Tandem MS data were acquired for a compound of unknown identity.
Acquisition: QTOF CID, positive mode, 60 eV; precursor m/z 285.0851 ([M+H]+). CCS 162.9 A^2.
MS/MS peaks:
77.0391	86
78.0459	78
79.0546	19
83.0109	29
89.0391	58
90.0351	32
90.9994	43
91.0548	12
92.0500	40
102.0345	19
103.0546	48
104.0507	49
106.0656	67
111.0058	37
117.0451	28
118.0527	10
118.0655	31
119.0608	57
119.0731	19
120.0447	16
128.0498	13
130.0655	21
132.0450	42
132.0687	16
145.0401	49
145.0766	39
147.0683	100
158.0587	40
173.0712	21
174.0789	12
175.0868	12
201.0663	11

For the [M+H]+ case the neutral comes to 285.0851 - 1.0073 = 284.0778 Da.
10 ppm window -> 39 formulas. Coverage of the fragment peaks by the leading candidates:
C8H9FN8O3 -1.2 ppm, 100%
C13H11F3N2O2 +2.0 ppm, 100%
C9H13N6O3P -3.0 ppm, 100%
C6H8F4N8O +7.4 ppm, 100%
Candidates C13H11F3N2O2 and C8H9FN8O3 explain the spectrum equally; C13H11F3N2O2 is correct (+2.0 ppm, RDBE 8).
Explained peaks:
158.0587 C10H8NO+, loss of C3H4F3NO
106.0656 C7H8N+, loss of C6H4F3NO2
90.9994 C3HF2O+, loss of C10H11FN2O
78.0459 C6H6+, loss of C7H6F3N2O2
77.0391 C6H5+, loss of C7H7F3N2O2; phenyl
Conclusion: 3,3,3-trifluoro-N-[3-(4-methyl-1,3-oxazol-2-yl)phenyl]propanamide, C13H11F3N2O2, Cc1coc(-c2cccc(NC(=O)CC(F)(F)F)c2)n1.
